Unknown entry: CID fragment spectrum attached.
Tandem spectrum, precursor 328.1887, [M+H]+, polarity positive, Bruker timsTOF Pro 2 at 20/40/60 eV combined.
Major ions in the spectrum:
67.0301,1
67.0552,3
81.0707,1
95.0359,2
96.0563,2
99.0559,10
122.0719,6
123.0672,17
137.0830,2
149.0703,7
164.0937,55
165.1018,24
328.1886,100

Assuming [M+H]+, subtracting the adduct gives 328.1887 - 1.0073 = 327.1814 Da for the neutral.
Mass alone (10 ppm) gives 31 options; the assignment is C16H21N7O, error +2.0 ppm, RDBE 10.
Assigned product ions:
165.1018 C9H13N2O+, loss of C7H9N5
164.0937 C7H10N5+, loss of C9H12N2O
149.0703 C8H9N2O+, loss of C8H13N5
122.0719 C6H8N3+, loss of C10H14N4O
99.0559 C4H7N2O+, loss of C12H15N5
Which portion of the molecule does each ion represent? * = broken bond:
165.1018 *C1CCC(Cc2nnc(C)o2)C1
164.0937 *Nc1cc(CC)nc2ncnn12
149.0703 *c1nnc(CC2CCC(*)C2)o1
99.0559 *Cc1nnc(C)o1
The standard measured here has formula C16H21N7O and structure CCc1cc(NC2CCC(Cc3nnc(C)o3)C2)n2ncnc2n1.
Note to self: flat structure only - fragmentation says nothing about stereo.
